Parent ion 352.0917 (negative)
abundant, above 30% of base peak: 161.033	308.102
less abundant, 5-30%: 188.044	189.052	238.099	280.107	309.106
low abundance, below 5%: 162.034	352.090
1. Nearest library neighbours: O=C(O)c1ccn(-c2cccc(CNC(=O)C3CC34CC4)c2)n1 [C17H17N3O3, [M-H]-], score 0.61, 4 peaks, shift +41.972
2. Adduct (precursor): [M-H]-
3. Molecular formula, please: C16H14F3N3O3
4. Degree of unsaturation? 10
5. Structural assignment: Cc1cc(C(=O)NC(Cc2ccccc2)C(=O)O)nc(C(F)(F)F)n1
6. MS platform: Bruker timsTOF Pro 2
7. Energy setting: 20 eV
8. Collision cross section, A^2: 180.9
